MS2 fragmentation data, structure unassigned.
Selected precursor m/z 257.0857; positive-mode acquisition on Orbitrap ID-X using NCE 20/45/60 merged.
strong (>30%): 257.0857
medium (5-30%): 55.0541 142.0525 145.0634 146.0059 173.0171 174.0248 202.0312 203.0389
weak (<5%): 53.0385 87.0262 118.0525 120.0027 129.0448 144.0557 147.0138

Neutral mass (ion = [M+H]+): 257.0857 - 1.0073 = 256.0784 Da.
There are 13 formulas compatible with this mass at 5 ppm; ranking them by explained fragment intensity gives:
C13H12N4S +0.6 ppm, 100%
C10H13FN4OS -3.9 ppm, 76%
C7H11F3N4O3 +0.4 ppm, 72%
Note: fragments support C13H12N4S best. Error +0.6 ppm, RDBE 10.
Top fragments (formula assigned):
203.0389 C9H7N4S+, loss of C4H6
202.0312 C9H6N4S+, loss of C4H7
55.0541 C4H7+, loss of C9H6N4S
Compound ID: Rbin-1; molecular formula C13H12N4S; SMILES C=C(C)CSc1nnc2c(n1)[nH]c1ccccc12
